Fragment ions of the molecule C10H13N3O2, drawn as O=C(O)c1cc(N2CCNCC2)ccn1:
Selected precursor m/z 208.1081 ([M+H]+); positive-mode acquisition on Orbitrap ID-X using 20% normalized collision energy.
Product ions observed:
> peak 121.0760 I=45
> peak 164.1183 I=719
> peak 180.1133 I=347
> peak 208.1081 I=999
